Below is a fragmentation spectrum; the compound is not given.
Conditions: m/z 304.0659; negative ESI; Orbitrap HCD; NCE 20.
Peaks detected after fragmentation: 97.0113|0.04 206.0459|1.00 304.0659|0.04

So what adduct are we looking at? [M-H]-
Neutral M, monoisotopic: 305.0722
Product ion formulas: 206.0459 C10H8NO4-; 97.0113 C5H5S-
Q: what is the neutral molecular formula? C15H15NO4S
What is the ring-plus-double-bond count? 9
Best-matching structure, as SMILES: s1ccc(C)c1C(O)CNC(=O)c1ccc2c(c1)OCO2
